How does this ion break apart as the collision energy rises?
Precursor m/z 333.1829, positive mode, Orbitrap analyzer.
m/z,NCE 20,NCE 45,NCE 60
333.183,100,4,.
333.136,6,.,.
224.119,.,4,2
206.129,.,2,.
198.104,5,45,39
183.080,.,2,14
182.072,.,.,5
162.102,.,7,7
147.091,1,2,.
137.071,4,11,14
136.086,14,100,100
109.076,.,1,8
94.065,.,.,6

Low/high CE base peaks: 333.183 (C16H22FN6O+) / 136.086 (C7H10N3+).
1. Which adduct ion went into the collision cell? [M+H]+
2. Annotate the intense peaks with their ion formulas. 198.104 C9H13FN3O+, 137.071 C7H9N2O+, 136.086 C7H10N3+
3. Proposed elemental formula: C16H21FN6O
4. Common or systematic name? 5-fluoro-2-[4-(4-methylpyrimidin-2-yl)piperazin-1-yl]-6-(propan-2-yl)-3,4-dihydropyrimidin-4-one
5. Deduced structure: Cc1ccnc(N2CCN(c3nc(C(C)C)c(F)c(=O)[nH]3)CC2)n1
